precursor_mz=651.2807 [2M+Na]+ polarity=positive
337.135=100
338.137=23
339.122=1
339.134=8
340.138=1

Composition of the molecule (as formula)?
C18H22N2OS
In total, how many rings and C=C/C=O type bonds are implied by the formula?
9
MS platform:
Bruker timsTOF Pro 2
CE:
40 eV
Collision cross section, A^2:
267.1
